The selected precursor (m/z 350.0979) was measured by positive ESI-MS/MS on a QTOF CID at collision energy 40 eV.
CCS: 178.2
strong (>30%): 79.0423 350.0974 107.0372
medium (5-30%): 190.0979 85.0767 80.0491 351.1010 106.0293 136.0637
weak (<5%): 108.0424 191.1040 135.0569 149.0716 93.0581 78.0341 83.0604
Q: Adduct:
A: [M+H]+
Q: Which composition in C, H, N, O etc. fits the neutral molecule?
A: C16H16FN3O3S
Q: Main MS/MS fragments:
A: 190.0979 C10H12N3O+, 136.0637 C7H8N2O+, 85.0767 C4H9N2+
Q: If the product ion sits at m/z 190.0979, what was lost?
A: C6H5FO2S
Q: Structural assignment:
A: O=C(c1ccncc1)N1CCN(S(=O)(=O)c2ccccc2F)CC1
